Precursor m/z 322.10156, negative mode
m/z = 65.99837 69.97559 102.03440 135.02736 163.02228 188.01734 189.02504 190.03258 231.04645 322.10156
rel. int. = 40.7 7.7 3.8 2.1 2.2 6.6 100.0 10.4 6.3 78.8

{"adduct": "[M-H]-", "formula": "C18H17N3OS", "smiles": "Cc1ccc(C(=O)c2sc(NCc3ccccc3)nc2N)cc1", "name": "[4-amino-2-(benzylamino)-1,3-thiazol-5-yl](4-methylphenyl)methanone", "instrument": "Orbitrap ID-X, MSn scans merged into one pseudo-MS2", "collision_energy": "NCE 20/40/45/60 merged"}
